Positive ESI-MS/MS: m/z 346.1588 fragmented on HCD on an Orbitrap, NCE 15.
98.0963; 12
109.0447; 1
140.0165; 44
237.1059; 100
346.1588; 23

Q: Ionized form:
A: [M+H]+
Q: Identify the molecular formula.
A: C18H23N3O2S
Q: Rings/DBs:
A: 9
Q: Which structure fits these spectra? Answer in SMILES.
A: c1ccc(C)c(OCC2CCN(C(=O)c3sc(C)nc3C)CC2)n1
